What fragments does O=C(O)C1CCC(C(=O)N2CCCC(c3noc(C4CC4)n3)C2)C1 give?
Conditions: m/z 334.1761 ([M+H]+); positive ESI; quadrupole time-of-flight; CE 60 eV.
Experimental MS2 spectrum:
strong (>30%): 67.0545 109.0769 126.1031
medium (5-30%): 95.0497 97.0758 127.0865 194.1293
weak (<5%): 65.0397 69.0332 84.0809 163.1240 165.1026
CCS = 178.3
